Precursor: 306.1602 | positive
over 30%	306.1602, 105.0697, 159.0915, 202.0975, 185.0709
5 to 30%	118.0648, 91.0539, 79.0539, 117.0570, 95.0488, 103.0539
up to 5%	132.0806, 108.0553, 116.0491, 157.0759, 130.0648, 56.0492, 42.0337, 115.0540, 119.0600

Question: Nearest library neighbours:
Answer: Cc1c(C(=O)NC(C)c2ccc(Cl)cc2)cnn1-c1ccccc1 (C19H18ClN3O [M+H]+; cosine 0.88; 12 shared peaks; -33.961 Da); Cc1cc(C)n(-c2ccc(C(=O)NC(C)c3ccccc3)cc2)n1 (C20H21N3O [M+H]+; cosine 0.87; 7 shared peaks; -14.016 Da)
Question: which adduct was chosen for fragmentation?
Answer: [M+H]+
Question: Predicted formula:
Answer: C19H19N3O
Question: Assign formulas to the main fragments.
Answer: 202.0975 C11H12N3O+; 185.0709 C11H9N2O+; 159.0915 C10H11N2+; 118.0648 C8H8N+; 117.0570 C8H7N+; 105.0697 C8H9+; 91.0539 C7H7+; 79.0539 C6H7+
Question: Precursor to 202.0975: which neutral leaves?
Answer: C8H8
Question: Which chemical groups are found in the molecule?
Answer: amide, benzene ring, pyrazole
Question: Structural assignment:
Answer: Cc1cc(C(=O)NC(C)c2ccccc2)n(-c2ccccc2)n1
Question: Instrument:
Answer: Orbitrap ID-X
Question: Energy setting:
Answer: merged NCE 20/45/60
